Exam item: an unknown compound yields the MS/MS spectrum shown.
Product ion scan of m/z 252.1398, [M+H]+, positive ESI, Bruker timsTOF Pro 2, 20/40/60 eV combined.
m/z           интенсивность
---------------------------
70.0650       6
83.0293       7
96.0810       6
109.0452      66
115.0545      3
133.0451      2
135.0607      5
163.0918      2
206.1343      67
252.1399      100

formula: C14H18FNO2
groups: carboxylic acid, tertiary amine, benzene ring, piperidine, aryl fluoride
smiles: O=C(O)CN1CCC(Cc2ccc(F)cc2)CC1
